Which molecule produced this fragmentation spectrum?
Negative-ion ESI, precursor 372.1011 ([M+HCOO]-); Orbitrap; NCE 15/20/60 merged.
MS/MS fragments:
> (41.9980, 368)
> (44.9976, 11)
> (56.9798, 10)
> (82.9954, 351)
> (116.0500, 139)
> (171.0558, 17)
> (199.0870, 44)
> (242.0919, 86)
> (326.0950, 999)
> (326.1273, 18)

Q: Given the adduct [M+HCOO]-, what is the neutral mass? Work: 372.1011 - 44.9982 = 327.1029 Da.
There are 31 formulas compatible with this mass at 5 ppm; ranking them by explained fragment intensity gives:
C10H14FN9OS +0.9 ppm, 99%
C12H18ClN7S -1.2 ppm, 99%
C17H17N3O2S -3.8 ppm, 99%
Coverage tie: C17H17N3O2S and C12H18ClN7S. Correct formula C17H17N3O2S, mass error -3.8 ppm, RDBE 11.
Main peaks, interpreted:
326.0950 C17H16N3O2S-, loss of formic acid from the adduct (CH2O2)
242.0919 C13H12N3O2-, loss of C5H6O2S
199.0870 C12H11N2O-, loss of C6H7NO3S
116.0500 C8H6N-, loss of C10H12N2O4S
82.9954 C4H3S-, loss of C14H15N3O4
41.9980 CNO-, loss of C17H18N2O3S; cyanate
Which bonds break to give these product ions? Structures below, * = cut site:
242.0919 *C(=O)NCCCNC(=O)c1cc2ccccc2[nH]1
199.0870 *CCCNC(=O)c1cc2ccccc2[nH]1
116.0500 *c1cc2ccccc2[nH]1
82.9954 *c1cccs1
Identified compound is N-{3-[(thiophen-2-ylcarbonyl)amino]propyl}-1H-indole-2-carboxamide; C17H17N3O2S; N(CCCNC(=O)c1cccs1)C(=O)c1cc2ccccc2[nH]1
